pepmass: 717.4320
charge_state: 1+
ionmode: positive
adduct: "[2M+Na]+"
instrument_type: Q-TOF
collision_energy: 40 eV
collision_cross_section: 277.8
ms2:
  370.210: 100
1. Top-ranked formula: C19H29N3O3
2. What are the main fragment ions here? 370.210 C19H29N3NaO3+
